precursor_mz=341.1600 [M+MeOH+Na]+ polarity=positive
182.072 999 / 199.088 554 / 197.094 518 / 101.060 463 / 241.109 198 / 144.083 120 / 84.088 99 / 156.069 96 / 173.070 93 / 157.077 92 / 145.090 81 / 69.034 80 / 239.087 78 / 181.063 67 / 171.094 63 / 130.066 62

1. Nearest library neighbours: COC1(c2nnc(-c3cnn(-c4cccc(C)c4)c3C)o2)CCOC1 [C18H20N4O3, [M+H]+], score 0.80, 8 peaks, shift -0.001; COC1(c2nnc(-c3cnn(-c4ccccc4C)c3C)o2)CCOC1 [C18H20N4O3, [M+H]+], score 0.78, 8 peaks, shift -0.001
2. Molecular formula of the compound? C15H18N4O2
3. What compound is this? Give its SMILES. COCN1C(=O)CCc2cc(NCc3ncc[nH]3)ccc21
4. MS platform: Bruker timsTOF Pro 2
5. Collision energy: 40 eV
6. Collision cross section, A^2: 185.0
